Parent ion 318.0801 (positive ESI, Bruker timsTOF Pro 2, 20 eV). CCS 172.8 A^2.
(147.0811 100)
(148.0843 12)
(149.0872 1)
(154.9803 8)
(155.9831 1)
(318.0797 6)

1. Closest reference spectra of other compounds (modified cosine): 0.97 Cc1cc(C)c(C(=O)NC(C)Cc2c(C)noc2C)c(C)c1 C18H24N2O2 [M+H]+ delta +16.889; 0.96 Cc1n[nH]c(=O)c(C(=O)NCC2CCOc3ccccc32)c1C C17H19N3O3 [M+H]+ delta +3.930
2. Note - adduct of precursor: [M+H]+
3. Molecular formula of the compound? C16H15NO4S
4. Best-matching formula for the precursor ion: C16H16NO4S+
5. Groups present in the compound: carboxylic acid, amide, benzene ring, thiophene
6. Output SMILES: O=C(O)c1ccc(C(=O)NCCc2ccc3c(c2)CCO3)s1
